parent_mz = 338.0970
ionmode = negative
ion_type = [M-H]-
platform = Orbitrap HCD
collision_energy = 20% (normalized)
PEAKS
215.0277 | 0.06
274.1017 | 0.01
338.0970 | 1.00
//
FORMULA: C18H17N3O2S
PRECURSOR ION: C18H16N3O2S-
RDBE: 12
GROUPS: amide, pyridine, thiophene
SMILES: CCOc1ccc(C(=O)NCc2cncc(-c3cccs3)c2)cn1
